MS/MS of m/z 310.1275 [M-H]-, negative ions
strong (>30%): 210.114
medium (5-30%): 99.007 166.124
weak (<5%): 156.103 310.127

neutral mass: 311.1344
formula: C13H20F3NO4
smiles: O=C(O)CCC1CCCCN1C(=O)CCOCC(F)(F)F
instrument: Bruker timsTOF Pro 2
collision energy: 20 eV
ccs: 167.5
